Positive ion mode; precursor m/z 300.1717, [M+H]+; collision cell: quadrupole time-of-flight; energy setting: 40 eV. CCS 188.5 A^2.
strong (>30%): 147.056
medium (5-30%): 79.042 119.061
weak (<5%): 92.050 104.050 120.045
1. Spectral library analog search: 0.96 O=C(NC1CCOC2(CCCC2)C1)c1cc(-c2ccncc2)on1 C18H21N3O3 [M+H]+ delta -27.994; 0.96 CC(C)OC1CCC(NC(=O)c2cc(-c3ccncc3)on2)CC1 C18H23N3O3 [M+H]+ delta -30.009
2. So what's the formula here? C17H21N3O2
3. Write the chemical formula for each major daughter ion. 147.056 C8H7N2O+; 119.061 C7H7N2+; 79.042 C5H5N+
4. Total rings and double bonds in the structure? 9
5. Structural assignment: CC1(C)CCCCC1NC(=O)c1cc(-c2ccncc2)on1
